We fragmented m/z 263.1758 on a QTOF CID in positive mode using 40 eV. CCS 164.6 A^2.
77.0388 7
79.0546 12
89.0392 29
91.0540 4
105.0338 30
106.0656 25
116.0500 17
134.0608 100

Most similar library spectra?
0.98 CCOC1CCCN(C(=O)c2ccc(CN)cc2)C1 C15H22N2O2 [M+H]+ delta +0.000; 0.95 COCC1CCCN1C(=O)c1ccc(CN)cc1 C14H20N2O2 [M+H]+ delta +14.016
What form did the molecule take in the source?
[M+H]+
Determine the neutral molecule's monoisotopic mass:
262.1681
What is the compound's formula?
C15H22N2O2
Which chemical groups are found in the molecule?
amide, alcohol, primary amine, benzene ring, piperidine
Name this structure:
1-{1-[4-(aminomethyl)benzoyl]piperidin-4-yl}ethan-1-ol
Translate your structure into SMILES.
C1CN(C(=O)c2ccc(CN)cc2)CCC1C(C)O
